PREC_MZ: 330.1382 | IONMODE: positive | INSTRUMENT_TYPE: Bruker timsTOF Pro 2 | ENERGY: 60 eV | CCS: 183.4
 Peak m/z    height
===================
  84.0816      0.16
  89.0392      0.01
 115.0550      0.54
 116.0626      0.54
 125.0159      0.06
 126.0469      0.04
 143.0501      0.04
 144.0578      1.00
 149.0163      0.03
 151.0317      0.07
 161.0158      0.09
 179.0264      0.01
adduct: [M+H]+
precursor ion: C18H21ClN3O+
diagnostic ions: 125.0159 = chlorobenzyl
formula: C18H20ClN3O
rdbe: 10
smiles: O=C(C1CC1c1cccc(Cl)c1)N1CCCC1Cn1cccn1
